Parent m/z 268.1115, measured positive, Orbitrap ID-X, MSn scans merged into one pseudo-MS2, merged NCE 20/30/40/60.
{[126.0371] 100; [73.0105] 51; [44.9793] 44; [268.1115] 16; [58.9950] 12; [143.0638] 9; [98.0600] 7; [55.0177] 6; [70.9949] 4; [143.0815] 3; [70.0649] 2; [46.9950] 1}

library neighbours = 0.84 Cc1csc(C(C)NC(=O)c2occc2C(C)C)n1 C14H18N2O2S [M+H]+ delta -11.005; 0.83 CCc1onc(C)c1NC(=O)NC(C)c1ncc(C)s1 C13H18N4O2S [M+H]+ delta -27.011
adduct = [M+H]+
formula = C12H17N3O2S
fragments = 143.0638 C6H11N2S+; 126.0371 C6H8NS+; 98.0600 C5H8NO+; 55.0177 C3H3O+
smiles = Cc1cnc(C(C)NC(=O)C2CCCC(=O)N2)s1
